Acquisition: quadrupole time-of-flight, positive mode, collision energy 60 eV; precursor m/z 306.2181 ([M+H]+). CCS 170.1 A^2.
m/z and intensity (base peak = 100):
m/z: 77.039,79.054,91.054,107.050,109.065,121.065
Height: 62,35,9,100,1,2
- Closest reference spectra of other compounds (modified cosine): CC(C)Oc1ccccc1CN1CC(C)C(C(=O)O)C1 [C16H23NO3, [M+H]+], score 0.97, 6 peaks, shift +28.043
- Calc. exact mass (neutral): 305.2103
- Assigned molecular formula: C17H27N3O2
- Precursor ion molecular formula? C17H28N3O2+
- What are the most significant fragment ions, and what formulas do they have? 107.050 C7H7O+, 91.054 C7H7+, 79.054 C6H7+, 77.039 C6H5+
- Which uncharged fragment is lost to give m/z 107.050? C10H21N3O
- Can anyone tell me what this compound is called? [(1-{[2-(propan-2-yloxy)phenyl]methyl}piperidin-2-yl)methyl]urea
- Deduced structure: CC(C)Oc1ccccc1CN1CCCCC1CNC(N)=O
